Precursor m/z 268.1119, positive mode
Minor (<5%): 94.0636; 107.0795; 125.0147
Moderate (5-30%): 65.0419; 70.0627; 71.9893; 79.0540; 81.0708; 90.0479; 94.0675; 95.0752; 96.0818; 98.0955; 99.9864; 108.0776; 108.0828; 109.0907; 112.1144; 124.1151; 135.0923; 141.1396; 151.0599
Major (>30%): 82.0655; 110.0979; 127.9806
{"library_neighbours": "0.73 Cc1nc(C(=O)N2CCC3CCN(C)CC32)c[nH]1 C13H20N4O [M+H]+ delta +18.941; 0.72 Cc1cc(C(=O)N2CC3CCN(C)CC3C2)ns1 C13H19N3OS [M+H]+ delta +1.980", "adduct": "[M+H]+", "neutral_mass": "267.1041", "candidate_formulas": "C12H17N3O2S (+1.8 ppm), C11H19ClFNO3 (+3.3 ppm), C11H22ClNO2S (-5.1 ppm), C8H17N3O7 (-7.6 ppm); 19 CHNOPSFCl formulas within 10 ppm", "formula": "C12H17N3O2S", "fragments": "127.9806 C4H2NO2S+, 110.0979 C7H12N+, 96.0818 C6H10N+, 82.0655 C5H8N+, 71.9893 C2H2NS+", "rdbe": "6", "smiles": "CN1CCC2(CCN(C(=O)c3csc(=O)[nH]3)C2)C1", "instrument": "Bruker timsTOF Pro 2", "collision_energy": "60 eV", "ccs": "191.1"}
